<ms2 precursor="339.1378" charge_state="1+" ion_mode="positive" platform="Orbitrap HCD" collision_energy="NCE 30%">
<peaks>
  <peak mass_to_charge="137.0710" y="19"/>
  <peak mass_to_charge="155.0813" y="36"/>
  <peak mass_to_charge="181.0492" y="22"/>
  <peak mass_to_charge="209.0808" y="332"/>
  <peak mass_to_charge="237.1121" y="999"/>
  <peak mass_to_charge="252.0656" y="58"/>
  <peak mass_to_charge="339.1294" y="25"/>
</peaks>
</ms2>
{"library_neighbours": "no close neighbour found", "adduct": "[M+H]+", "formula": "C16H22N2O4S", "smiles": "CCOc1cc(C(=O)NC2=NCCS2)cc(OCC)c1OCC"}
